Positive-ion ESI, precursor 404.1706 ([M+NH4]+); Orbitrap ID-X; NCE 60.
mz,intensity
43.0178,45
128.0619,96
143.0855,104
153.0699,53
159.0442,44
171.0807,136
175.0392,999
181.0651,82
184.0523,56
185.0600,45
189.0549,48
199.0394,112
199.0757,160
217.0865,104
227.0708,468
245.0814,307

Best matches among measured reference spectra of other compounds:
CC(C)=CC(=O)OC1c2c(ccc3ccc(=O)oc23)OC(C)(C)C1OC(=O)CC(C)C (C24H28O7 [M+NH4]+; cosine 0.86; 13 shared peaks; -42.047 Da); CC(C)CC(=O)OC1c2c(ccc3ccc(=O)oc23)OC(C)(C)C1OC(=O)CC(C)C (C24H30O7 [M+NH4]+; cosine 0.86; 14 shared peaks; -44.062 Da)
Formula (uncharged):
C21H22O7
Precursor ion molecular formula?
C21H26NO7+
Q: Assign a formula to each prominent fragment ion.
245.0814 C14H13O4+, 227.0708 C14H11O3+, 175.0392 C10H7O3+
So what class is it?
Coumarins and derivatives / Pyranocoumarins
Functional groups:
ester; benzene ring
Candidate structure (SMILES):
O=C(C)OC1C(OC(=O)C(C)=CC)c2c(ccc3ccc(=O)oc23)OC1(C)C
Which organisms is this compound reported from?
Peucedanum japonicum, Seseli gummiferum, among others
